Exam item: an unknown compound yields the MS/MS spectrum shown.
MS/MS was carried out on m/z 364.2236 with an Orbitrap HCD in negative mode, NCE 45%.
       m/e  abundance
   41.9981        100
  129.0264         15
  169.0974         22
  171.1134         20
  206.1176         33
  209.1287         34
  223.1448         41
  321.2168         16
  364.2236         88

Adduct [M-H]- -> M = 364.2236 + 1.0073 = 365.2309 Da
Accurate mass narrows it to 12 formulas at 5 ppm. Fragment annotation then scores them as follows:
C13H32N7O3P +1.2 ppm, 83%
C19H31N3O4 -1.6 ppm, 95%
C12H28FN9O3 +2.6 ppm, 83%
Scoring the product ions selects C19H31N3O4 (mass error -1.6 ppm, RDBE 6).
The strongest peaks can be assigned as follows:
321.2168 C18H29N2O3-, loss of isocyanic acid (CHNO)
223.1448 C12H19N2O2-, loss of C7H11NO2
209.1287 C11H17N2O2-, loss of C8H13NO2
206.1176 C12H16NO2-, loss of C7H14N2O2
171.1134 C8H15N2O2-, loss of C11H15NO2
169.0974 C8H13N2O2-, loss of C11H17NO2
41.9981 CNO-, loss of C18H30N2O3; cyanate
Proposed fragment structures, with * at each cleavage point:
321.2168 *N(CC(=O)NC(C)(CO)C1CC1)C(=O)C1(*)CC(C)CC(C)(C)C1
223.1448 *CN1C(=O)NC2(CC(C)CC(C)(C)C2)C1=O
209.1287 *N1C(=O)NC2(CC(C)CC(C)(C)C2)C1=O
171.1134 *N(*)CC(=O)NC(C)(CO)C1CC1
It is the C19H31N3O4 compound drawn as CC1CC(C)(C)CC2(C1)NC(=O)N(CC(=O)NC(C)(CO)C1CC1)C2=O.
